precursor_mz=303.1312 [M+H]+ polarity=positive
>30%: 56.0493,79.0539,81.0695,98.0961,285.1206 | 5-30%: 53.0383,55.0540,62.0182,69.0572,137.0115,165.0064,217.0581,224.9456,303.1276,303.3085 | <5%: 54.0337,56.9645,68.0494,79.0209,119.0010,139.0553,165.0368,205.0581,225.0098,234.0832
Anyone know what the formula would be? C14H17F3N2O2
Top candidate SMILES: O=C(NCCC(O)C1CC1)Nc1cccc(C(F)(F)F)c1
Instrument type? Orbitrap ID-X, MSn scans merged into one pseudo-MS2
Collision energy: merged NCE 20/30/40/60
